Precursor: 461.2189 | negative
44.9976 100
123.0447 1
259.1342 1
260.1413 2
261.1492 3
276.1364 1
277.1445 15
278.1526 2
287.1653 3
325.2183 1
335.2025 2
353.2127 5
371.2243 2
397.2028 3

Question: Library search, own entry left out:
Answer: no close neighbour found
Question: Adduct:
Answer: [M+HCOO]-
Question: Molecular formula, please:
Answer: C24H32O6
Question: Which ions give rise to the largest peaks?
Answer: 353.2127 C23H29O3-; 277.1445 C16H21O4-; 261.1492 C16H21O3-
Question: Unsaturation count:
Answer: 9
Question: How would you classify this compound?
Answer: Lipids and lipid-like molecules / Steroids and steroid derivatives
Question: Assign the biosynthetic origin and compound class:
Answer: Terpenoids > Steroids
Question: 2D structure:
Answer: CC12CCC(O)CC1CCC1C2C(=O)C(O)C2(C)C(c3ccc(=O)oc3)CCC12O
Question: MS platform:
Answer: Orbitrap ID-X
Question: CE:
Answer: NCE 60%
